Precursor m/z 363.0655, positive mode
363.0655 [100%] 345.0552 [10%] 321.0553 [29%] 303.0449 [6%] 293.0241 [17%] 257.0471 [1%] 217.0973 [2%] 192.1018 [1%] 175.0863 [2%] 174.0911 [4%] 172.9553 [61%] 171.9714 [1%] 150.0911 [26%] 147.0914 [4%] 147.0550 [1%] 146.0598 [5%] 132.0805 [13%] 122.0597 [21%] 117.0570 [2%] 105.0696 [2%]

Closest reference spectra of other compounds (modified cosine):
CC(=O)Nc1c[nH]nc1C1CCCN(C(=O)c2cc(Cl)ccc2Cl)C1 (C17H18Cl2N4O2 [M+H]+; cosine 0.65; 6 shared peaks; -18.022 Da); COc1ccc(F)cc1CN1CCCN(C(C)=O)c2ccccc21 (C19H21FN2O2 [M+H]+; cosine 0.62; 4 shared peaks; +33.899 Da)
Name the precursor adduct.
[M+H]+
Formulas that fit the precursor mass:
C18H16Cl2N2O2 (-1.8 ppm), C17H7F5N4 (-2.4 ppm), C11H12ClF5N4O2 (+3.7 ppm), C16H14F4O3S (-4.8 ppm), C15H17Cl2FN2O3 (-5.0 ppm); 75 CHNOPSFCl formulas within 5 ppm
State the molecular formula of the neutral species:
C18H16Cl2N2O2
Which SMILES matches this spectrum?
CC(=O)N1CCCc2ccc(NC(=O)c3ccc(Cl)cc3Cl)cc21
Instrument:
Orbitrap ID-X
Energy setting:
NCE 20/45/60 merged
